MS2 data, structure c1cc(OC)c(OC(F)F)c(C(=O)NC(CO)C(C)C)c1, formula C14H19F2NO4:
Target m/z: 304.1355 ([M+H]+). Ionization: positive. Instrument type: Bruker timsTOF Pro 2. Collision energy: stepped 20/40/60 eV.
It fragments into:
108.0214 11
110.0173 9
119.0135 7
136.0167 10
138.0120 9
150.0557 10
151.0399 100
178.0509 12
198.0571 25
201.0368 34
236.1286 8
284.1298 80
